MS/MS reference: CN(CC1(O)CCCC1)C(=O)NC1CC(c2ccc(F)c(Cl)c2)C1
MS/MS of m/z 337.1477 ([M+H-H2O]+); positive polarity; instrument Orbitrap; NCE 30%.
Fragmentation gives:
peakList = [(112.1117,1.00,"C7H14N+"),(81.0696,0.09,"C6H9+"),(44.0494,0.05,"C2H6N+"),(337.1479,0.03,"C18H23ClFN2O+"),(91.0539,0.03,"C7H7+")]
